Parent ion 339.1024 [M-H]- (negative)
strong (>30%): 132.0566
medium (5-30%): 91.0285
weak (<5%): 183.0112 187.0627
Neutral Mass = 340.1091
Formula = C18H17ClN4O
Fragments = 187.0627 C9H7N4O-; 132.0566 C7H6N3-
Groups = amide, benzene ring, pyridine, aryl chloride
Smiles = O=C(NCCc1nnc2ccccn12)C1(c2ccc(Cl)cc2)CC1
Instrument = Bruker timsTOF Pro 2
Collision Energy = 40 eV
Ccs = 182.7
